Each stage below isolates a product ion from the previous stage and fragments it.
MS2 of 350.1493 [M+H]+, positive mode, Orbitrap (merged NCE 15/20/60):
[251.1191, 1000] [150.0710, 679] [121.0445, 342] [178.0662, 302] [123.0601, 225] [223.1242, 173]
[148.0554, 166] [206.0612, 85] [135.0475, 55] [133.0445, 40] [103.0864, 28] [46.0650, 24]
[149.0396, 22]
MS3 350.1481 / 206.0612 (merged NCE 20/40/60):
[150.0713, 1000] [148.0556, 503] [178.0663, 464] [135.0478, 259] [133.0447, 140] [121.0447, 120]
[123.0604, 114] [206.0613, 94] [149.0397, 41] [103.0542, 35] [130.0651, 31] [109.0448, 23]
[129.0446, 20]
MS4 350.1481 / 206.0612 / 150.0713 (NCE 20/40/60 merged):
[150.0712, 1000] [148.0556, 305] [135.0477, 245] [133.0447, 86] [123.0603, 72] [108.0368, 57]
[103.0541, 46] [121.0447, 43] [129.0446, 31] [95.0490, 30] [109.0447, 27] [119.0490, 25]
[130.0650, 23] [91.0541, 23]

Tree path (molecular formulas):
C15H20F4N3O2+, minus C4H11F3N2 gives C11H9FNO2+, minus C2O2 gives C9H9FN+
{"formula": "C15H19F4N3O2", "smiles": "c1(F)ccc(C(NCC(F)(F)F)C(=O)NCC(=O)NCC)c(C)c1"}
